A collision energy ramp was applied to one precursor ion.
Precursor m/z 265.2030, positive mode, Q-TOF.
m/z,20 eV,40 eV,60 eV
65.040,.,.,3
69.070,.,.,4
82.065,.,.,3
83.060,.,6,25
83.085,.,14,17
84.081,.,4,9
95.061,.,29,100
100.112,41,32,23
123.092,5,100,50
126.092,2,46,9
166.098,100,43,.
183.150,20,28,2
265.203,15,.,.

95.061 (C5H7N2+) becomes the base peak at high energy, while 166.098 (C8H12N3O+) holds that role at low energy.
Q: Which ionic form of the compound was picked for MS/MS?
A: [M+H]+
Q: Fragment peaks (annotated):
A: 183.150 C10H19N2O+, 166.098 C8H12N3O+, 126.092 C7H12NO+, 123.092 C7H11N2+, 100.112 C6H14N+, 95.061 C5H7N2+, 83.085 C6H11+, 83.060 C4H7N2+
Q: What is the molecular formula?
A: C14H24N4O
Q: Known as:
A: 3,3-dimethyl-N-[3-(4-methyl-1H-pyrazol-1-yl)propyl]pyrrolidine-1-carboxamide
Q: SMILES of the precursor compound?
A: Cc1cnn(CCCNC(=O)N2CCC(C)(C)C2)c1
